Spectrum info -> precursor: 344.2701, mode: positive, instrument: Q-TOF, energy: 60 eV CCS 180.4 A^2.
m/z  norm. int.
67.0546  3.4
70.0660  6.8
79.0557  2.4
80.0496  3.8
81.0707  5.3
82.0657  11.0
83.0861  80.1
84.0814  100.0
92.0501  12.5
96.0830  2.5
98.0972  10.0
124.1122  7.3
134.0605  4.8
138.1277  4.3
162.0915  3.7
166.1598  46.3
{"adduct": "[M+H]+", "diagnostic_ions": "84.0814 = tetrahydropyridinium (piperidine type)", "formula": "C21H33N3O", "rdbe": "7", "smiles": "c1cc(C2OCCCC2NC2CCN(C3CCCCC3)CC2)ccn1", "name": "1-cyclohexyl-N-[(2R,3S)-2-(pyridin-4-yl)oxan-3-yl]piperidin-4-amine"}
